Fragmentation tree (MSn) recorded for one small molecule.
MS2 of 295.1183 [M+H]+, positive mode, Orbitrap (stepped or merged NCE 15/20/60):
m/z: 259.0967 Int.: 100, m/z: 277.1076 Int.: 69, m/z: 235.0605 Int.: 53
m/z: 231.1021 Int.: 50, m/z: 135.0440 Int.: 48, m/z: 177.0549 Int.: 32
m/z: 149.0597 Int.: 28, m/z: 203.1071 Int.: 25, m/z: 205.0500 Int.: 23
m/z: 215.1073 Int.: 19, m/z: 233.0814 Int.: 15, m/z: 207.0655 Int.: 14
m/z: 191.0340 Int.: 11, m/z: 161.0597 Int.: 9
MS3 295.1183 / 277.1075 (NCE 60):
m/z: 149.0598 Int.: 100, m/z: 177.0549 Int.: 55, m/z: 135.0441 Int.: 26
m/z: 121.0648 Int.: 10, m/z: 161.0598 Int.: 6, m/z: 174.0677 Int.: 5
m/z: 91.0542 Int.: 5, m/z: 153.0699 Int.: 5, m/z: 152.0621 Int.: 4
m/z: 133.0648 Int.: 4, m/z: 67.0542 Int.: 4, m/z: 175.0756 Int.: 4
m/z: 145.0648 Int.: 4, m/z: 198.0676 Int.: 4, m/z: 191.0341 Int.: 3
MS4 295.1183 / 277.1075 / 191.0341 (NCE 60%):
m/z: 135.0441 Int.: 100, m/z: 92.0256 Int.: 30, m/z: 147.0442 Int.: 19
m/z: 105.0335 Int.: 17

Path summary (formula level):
C15H19O6+, minus H2O gives C15H17O5+, minus C5H10O gives C10H7O4+
1. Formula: C15H18O6
2. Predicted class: Phenylpropanoids and polyketides > Isocoumarins and derivatives
3. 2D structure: COc1cc(O)c2c(=O)oc(CC(O)CC(C)O)cc2c1
4. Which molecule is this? 3-(2,4-dihydroxypentyl)-8-hydroxy-6-methoxyisochromen-1-one
